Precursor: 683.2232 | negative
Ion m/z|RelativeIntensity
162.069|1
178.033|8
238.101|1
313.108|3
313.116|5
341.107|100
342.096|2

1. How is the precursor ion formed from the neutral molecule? [2M-H]-
2. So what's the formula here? C17H18N4O2S
3. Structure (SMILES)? CC1Sc2ccc(C(=O)NC3CCc4nccn4C3)cc2NC1=O
4. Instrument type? Bruker timsTOF Pro 2
5. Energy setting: 60 eV
6. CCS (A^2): 262.7
